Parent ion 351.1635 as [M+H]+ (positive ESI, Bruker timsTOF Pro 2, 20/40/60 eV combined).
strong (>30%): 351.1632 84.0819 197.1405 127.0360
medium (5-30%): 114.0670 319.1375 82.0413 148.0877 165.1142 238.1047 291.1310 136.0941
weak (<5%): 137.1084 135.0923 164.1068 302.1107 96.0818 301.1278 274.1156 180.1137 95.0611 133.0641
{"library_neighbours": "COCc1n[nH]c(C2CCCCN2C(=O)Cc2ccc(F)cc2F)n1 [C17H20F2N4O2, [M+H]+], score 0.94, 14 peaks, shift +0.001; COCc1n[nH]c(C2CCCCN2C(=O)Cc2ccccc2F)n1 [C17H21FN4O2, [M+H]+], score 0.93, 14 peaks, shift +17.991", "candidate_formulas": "C12H26N6O2S2 (+1.0 ppm), C17H20F2N4O2 (+2.3 ppm), C11H25ClF2N4O4 (+8.5 ppm), C17H25F3O2S (+10.0 ppm); 60 CHNOPSFCl formulas within 10 ppm", "formula": "C17H20F2N4O2", "smiles": "COCc1n[nH]c(C2CCCCN2C(=O)Cc2cccc(F)c2F)n1"}
